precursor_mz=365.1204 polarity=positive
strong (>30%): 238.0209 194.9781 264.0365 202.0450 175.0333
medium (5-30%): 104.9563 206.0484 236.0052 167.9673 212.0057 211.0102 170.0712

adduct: [M+H]+
formula: C17H21ClN4OS
fragments: 264.0365 C12H11ClN3S+; 238.0209 C10H9ClN3S+; 236.0052 C10H7ClN3S+; 212.0057 C8H7ClN3S+; 194.9781 C8H4ClN2S+; 170.0712 C10H8N3+
smiles: OC1CCCC1N1CCN(c2ccc(-c3ccc(Cl)s3)nn2)CC1
instrument: Bruker timsTOF Pro 2
collision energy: 60 eV
ccs: 189.8
